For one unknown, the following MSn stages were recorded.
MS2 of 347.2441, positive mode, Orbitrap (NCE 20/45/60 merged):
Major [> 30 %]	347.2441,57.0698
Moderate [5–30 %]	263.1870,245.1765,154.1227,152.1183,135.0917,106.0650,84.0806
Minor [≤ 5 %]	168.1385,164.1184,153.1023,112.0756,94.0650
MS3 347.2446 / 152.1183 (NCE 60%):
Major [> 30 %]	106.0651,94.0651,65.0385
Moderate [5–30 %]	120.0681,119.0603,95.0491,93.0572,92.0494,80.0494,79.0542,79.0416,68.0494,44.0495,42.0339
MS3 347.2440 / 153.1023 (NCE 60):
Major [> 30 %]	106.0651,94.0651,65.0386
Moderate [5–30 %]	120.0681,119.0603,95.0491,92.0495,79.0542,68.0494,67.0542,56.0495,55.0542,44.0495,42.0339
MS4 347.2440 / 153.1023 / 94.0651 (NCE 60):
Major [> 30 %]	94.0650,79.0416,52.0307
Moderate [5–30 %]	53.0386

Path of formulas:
C19H31N4O2+, minus C11H17NO2 gives C8H14N3+
C19H31N4O2+, minus C11H18N2O gives C8H13N2O+, minus C2H5NO gives C6H8N+
adduct: [M+H]+
formula: C19H30N4O2
smiles: CN(C)c1cccc(CNC(=O)C2CCCN(C(=O)C(C)(C)C)C2)n1
name: N-{[6-(dimethylamino)pyridin-2-yl]methyl}-1-(2,2-dimethylpropanoyl)piperidine-3-carboxamide
